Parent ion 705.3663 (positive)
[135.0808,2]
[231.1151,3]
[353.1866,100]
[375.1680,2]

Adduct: [2M+H]+
Neutral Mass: 352.1787
Formula: C21H24N2O3
Fragments: 353.1866 C21H25N2O3+
Groups: amide, lactam, benzene ring
Smiles: CCOc1ccc(CN(C)C(=O)c2cccc(N3CCCC3=O)c2)cc1
Instrument: Bruker timsTOF Pro 2
Collision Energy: 20 eV
Ccs: 270.8
